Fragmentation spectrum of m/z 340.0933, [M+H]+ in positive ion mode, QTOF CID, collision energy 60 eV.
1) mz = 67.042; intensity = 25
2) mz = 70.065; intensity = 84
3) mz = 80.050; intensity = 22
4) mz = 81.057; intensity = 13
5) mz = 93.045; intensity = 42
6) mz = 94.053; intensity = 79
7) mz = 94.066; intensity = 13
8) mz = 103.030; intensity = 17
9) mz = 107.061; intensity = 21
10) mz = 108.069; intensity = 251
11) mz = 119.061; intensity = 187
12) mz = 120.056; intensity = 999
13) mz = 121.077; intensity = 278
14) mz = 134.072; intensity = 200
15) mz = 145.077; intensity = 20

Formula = C15H15F2N3O2S
Diagnostic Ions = 70.065 = pyrrolinium (proline/pyrrolidine immonium)
Smiles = c1cc(F)c(F)cc1S(=O)(=O)Nc1cccnc1N1CCCC1
